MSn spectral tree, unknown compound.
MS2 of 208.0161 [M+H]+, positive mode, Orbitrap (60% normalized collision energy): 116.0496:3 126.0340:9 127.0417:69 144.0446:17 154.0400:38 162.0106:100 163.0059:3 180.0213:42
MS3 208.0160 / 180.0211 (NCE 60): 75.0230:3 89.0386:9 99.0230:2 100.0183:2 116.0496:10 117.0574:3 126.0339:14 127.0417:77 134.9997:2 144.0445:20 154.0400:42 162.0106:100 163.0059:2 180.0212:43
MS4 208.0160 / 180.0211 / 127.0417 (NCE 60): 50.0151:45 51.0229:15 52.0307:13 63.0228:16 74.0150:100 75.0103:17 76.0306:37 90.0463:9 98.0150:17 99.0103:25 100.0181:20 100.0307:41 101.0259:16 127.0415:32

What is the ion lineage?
C10H7ClNO2+, minus CO gives C9H7ClNO+, minus ClH2O gives C9H5N+
Q: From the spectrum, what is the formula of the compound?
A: C10H6ClNO2
Q: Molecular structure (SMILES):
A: O=C(O)c1nc2ccccc2cc1Cl
Q: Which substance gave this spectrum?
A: 3-chloroquinoline-2-carboxylic acid
